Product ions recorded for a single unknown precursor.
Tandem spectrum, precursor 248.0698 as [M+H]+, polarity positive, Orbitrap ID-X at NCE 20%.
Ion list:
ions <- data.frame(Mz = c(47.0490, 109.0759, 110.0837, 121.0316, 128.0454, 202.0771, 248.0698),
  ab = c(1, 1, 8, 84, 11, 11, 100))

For [M+H]+ the neutral molecule weighs 248.0698 - 1.0073 = 247.0625.
At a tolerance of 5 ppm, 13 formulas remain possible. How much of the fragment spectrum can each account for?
C8H13N3O4S -0.6 ppm, 100%
C6H7F2N7O2 -1.6 ppm, 93%
C7H11FN5O2P -3.7 ppm, 100%
C8H11ClFN5O -4.4 ppm, 81%
C9H14FN3S2 +4.9 ppm, 81%
Rather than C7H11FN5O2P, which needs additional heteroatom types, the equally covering C8H13N3O4S is selected (-0.6 ppm, RDBE 4).
Working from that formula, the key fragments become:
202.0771 C8H14N2O2S+, loss of a nitro radical (NO2)
128.0454 C4H6N3O2+, loss of C4H8O2S
121.0316 C4H9O2S+, loss of C4H5N3O2
110.0837 C6H10N2+, loss of C2H4NO4S
Which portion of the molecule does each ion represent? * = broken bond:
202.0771 *c1cnc(C)n1CCS(=O)(=O)CC
128.0454 *n1c([N+](=O)[O-])cnc1C
121.0316 *CCS(=O)(=O)CC
110.0837 *CCn1c(*)cnc1C
Which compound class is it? Azoles / Imidazoles
So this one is tinidazole, C8H13N3O4S, with SMILES C(Cn1c([N+](=O)[O-])cnc1C)S(=O)(=O)CC.
